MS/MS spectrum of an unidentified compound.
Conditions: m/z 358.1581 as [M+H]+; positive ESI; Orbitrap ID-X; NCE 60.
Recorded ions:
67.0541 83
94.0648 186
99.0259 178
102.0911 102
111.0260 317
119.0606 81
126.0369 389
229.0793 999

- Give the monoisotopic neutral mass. 357.1511
- Which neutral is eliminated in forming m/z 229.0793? C6H11NO2
- Elemental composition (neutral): C19H23N3O2S
- SMILES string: CC1CN(C(=O)C2CCCc3sc(Nc4ccccc4)nc32)CCO1
